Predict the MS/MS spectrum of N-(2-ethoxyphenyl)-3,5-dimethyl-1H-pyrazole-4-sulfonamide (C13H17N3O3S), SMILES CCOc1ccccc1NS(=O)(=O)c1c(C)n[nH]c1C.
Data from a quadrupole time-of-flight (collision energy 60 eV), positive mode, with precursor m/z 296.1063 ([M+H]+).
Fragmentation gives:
Abundant: m/z 80.0495	95.0607	108.0447	109.0524
Less abundant: m/z 81.0441	92.0497	96.0685
Low abundance: m/z 65.0390	77.0382	91.0542	93.0577
